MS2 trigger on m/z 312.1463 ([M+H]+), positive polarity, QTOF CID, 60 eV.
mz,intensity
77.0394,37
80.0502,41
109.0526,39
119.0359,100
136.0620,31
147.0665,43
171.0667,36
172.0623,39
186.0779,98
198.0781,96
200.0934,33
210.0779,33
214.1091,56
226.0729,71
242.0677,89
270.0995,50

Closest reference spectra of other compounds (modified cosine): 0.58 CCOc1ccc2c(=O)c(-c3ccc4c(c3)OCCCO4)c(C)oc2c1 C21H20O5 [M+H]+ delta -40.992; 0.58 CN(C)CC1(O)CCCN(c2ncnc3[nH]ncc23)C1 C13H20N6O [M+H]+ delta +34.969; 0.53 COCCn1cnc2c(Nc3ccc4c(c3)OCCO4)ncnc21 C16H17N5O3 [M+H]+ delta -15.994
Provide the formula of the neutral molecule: C16H17N5O2
Functional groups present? aniline nitrogen, benzene ring, imidazole, pyrimidine
Best-matching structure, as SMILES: C1CCOc2cc(Nc3ncnc4c3ncn4CC)ccc2O1
